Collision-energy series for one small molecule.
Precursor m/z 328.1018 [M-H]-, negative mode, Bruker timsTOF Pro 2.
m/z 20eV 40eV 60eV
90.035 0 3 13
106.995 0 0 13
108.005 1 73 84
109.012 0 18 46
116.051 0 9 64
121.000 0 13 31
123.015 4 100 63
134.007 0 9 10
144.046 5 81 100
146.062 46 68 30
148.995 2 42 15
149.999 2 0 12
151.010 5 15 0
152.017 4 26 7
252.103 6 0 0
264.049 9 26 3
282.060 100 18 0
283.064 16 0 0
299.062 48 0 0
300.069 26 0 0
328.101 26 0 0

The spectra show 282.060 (C16H12NO2S-) as the strongest signal at low energy, with 144.046 (C9H6NO-) taking its place at high energy.
{"fragments": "300.069 C16H14NO3S-; 299.062 C16H13NO3S-; 282.060 C16H12NO2S-; 264.049 C16H10NOS-; 152.017 C7H6NOS-; 151.010 C7H5NOS-; 148.995 C7H3NOS-; 146.062 C9H8NO-", "formula": "C18H19NO3S", "smiles": "CCS(=O)c1ccccc1C(=O)NC1c2ccccc2CC1O"}
